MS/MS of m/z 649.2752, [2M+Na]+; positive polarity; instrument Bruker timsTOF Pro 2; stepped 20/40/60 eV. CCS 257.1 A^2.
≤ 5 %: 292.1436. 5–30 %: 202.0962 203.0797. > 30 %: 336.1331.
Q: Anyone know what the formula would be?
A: C17H19N3O3
Q: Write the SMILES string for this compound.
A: O=C(NC(C(=O)O)c1ccccc1)c1ccn(C2CCCC2)n1
Q: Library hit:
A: 2-[(1-cyclopentyl-1H-pyrazol-3-yl)formamido]-2-phenylacetic acid
